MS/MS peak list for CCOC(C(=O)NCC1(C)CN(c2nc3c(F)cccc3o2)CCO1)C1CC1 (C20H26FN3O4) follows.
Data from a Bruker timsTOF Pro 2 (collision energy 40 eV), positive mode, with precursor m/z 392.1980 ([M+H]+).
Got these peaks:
intense [30-100%]: 179.0620 [C9H8FN2O+], 249.1042 [C13H14FN2O2+], 292.1100 [C14H15FN3O3+]
moderate [5-30%]: 150.0923, 209.0731 [C10H10FN2O2+], 197.0729 [C9H10FN2O2+], 346.1570 [C18H21FN3O3+], 205.0779 [C11H10FN2O+], 235.0887 [C12H12FN2O2+], 266.1313 [C13H17FN3O2+], 96.0454, 276.1154 [C14H15FN3O2+]
faint [0-5%]: 99.0817 [C6H11O+], 122.0971, 219.0941 [C12H12FN2O+], 81.0346
Collision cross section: 190.6
